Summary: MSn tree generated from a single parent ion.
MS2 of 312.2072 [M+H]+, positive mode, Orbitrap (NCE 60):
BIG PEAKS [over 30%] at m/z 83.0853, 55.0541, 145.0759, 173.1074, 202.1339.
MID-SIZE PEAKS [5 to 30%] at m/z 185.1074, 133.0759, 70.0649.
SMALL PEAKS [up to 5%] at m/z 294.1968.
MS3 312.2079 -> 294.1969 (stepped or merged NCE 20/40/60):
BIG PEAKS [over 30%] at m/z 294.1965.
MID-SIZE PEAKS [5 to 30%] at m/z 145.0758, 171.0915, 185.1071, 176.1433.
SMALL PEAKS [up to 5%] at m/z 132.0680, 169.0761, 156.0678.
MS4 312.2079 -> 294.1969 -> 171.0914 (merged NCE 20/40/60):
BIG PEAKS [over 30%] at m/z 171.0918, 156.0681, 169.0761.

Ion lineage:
C19H26N3O+ -(H2O)-> C19H24N3+ -(C8H13N)-> C11H11N2+
Anyone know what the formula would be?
C19H25N3O
Output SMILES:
C1CCCCC1C(=O)N1CCCC(c2nc3ccccc3[nH]2)C1
